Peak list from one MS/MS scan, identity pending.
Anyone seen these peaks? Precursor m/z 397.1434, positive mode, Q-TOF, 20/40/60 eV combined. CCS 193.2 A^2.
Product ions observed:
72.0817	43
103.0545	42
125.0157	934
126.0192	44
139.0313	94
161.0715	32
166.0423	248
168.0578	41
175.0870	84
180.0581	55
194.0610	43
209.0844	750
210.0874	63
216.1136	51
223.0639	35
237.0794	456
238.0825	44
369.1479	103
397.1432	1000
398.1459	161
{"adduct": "[M+H]+", "precursor_ion": "C21H22ClN4O2+", "diagnostic_ions": "125.0157 = chlorobenzyl", "formula": "C21H21ClN4O2", "smiles": "Cn1c(CN2CCN(Cc3ccc(Cl)cc3)C(=O)C2)nc2ccccc2c1=O"}
